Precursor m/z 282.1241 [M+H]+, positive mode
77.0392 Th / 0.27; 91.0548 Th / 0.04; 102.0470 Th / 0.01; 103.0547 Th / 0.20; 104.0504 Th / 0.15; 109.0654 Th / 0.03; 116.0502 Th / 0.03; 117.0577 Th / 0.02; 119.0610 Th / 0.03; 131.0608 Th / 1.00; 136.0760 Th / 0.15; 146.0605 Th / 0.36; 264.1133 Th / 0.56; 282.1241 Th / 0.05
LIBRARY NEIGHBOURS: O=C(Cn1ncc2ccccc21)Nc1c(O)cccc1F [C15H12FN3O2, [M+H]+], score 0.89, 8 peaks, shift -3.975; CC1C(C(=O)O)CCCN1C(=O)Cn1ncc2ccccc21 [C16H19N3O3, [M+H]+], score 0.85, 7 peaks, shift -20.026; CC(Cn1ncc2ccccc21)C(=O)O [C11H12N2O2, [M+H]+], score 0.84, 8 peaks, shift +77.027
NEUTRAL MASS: 281.1164
CANDIDATE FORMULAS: C16H15N3O2 (+1.4 ppm), C11H18F3N3S (-1.9 ppm), C11H16ClN7 (+4.5 ppm); 22 CHNOPSFCl formulas within 10 ppm
FORMULA: C16H15N3O2
FRAGMENTS: 264.1133 C16H14N3O+; 146.0605 C9H8NO+; 136.0760 C8H10NO+; 131.0608 C8H7N2+; 119.0610 C7H7N2+; 104.0504 C7H6N+; 91.0548 C7H7+; 77.0392 C6H5+
DIAGNOSTIC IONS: 77.0392 = phenyl
SMILES: Cc1cccc(NC(=O)Cn2ncc3ccccc32)c1O
INSTRUMENT: Bruker timsTOF Pro 2
COLLISION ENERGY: stepped 20/40/60 eV
CCS: 166.3
